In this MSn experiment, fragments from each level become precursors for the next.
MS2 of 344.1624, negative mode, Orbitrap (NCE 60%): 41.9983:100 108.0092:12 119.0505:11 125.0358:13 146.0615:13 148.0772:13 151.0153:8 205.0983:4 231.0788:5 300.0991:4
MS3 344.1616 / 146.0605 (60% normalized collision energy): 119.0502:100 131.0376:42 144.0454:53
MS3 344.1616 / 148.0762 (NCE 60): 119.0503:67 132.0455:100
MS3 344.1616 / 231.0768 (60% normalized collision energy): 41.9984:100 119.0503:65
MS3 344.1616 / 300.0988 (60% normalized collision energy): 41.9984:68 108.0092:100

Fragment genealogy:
C18H22N3O4-, minus C9H14N2O3 gives C9H8NO-
C18H22N3O4-, minus C9H12N2O3 gives C9H10NO-
C18H22N3O4-, minus C6H11NO gives C12H11N2O3-
C18H22N3O4-, minus C3H8 gives C15H14N3O4-
1. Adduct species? [M-H]-
2. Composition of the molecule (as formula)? C18H23N3O4
3. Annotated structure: C1CN(C(=O)CN2C(=O)NC(CC)(CC)C2=O)Cc2cc(O)ccc21
